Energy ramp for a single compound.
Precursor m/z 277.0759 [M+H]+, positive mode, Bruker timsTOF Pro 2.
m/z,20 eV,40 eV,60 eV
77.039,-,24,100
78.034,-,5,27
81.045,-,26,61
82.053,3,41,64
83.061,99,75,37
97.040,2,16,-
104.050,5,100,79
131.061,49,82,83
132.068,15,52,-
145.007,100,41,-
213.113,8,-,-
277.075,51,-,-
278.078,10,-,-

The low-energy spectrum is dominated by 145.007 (C4H5N2O2S+), the high-energy spectrum by 77.039 (C6H5+).
1. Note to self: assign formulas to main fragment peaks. 145.007 C4H5N2O2S+, 132.068 C8H8N2+, 131.061 C8H7N2+, 104.050 C7H6N+, 83.061 C4H7N2+, 82.053 C4H6N2+, 81.045 C4H5N2+, 77.039 C6H5+
2. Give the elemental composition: C12H12N4O2S
3. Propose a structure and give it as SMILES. Cn1cc(S(=O)(=O)Nc2cccc(C)c2C#N)cn1
